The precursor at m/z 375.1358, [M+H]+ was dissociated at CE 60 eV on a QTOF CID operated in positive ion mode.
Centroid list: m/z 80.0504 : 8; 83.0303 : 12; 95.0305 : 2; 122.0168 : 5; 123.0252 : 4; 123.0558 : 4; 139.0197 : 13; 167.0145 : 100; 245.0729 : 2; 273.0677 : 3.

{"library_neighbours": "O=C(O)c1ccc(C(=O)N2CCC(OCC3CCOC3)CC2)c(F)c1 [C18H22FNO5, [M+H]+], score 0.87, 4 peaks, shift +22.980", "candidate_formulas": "C19H19FN2O5 (+1.9 ppm), C16H23ClF4O3 (+3.6 ppm), C10H21F6N4O2P (-5.6 ppm), C17H19ClN6O2 (+7.3 ppm); 117 CHNOPSFCl formulas within 10 ppm", "formula": "C19H19FN2O5", "precursor_ion": "C19H20FN2O5+", "fragments": "167.0145 C8H4FO3+; 139.0197 C7H4FO2+; 123.0558 C6H7N2O+; 123.0252 C7H4FO+; 122.0168 C7H3FO+", "smiles": "O=C(O)c1ccc(C(=O)NCc2ccnc(OC3CCOCC3)c2)c(F)c1"}
